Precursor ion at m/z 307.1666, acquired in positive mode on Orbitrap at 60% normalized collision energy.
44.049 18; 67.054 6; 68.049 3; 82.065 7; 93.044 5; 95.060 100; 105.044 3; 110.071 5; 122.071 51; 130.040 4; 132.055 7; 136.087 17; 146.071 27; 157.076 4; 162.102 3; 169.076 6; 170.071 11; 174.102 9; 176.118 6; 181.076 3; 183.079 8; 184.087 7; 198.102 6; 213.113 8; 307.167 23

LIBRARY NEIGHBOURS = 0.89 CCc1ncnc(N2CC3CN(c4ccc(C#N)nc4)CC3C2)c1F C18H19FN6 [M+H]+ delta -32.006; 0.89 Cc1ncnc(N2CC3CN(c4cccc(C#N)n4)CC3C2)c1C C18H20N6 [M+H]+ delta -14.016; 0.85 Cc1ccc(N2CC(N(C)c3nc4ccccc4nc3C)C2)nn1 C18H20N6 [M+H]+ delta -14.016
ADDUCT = [M+H]+
FORMULA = C17H18N6
SMILES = Cc1cncnc1N1CC2CN(c3cccnc3C#N)CC2C1
